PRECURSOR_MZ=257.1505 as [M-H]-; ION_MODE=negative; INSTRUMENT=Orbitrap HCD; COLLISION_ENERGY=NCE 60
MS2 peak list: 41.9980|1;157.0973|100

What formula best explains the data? C12H22N2O4. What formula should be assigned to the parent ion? C12H21N2O4-. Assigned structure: CC(C)(C)OC(=O)N1CCC(C(N)C(=O)O)CC1.
